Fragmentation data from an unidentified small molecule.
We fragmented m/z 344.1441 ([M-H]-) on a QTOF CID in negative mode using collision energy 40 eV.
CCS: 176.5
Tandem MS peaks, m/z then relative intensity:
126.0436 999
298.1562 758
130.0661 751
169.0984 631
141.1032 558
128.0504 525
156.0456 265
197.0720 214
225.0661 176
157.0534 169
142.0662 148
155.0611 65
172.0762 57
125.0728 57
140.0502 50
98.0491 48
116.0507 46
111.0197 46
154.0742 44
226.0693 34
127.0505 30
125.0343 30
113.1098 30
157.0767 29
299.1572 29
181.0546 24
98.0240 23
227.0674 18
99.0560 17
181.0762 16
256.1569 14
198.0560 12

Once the [M-H]- adduct is accounted for, M = 344.1441 + 1.0073 = 345.1514 Da.
How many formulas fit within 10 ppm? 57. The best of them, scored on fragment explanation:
C18H23N3O2S +0.8 ppm, 98%
C15H24FN3O3S -2.5 ppm, 84%
C11H20FN9OS +5.3 ppm, 81%
Top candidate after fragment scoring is C18H23N3O2S at +0.8 ppm with RDBE 9.
Peak-by-peak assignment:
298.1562 C17H20N3O2-, loss of CH2S
169.0984 C8H13N2O2-, loss of C10H9NS
141.1032 C7H13N2O-, loss of C11H9NOS
130.0661 C9H8N-, loss of C9H14N2O2S
128.0504 C9H6N-, loss of C9H16N2O2S
Candidate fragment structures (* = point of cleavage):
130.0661 *Cc1c[nH]c2ccccc12
128.0504 *Cc1c[nH]c2ccccc12
The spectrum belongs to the C18H23N3O2S compound CC(C)N(C)C(=O)C1CSCN1C(=O)Cc1c[nH]c2ccccc12.
